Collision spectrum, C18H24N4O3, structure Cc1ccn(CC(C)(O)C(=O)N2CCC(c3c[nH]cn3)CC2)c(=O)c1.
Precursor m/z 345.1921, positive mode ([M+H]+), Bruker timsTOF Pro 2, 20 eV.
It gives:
345.1928/12 C18H25N4O3+
194.0821/100 C10H12NO3+
166.0868/26 C9H12NO2+
152.1186/9 C8H14N3+
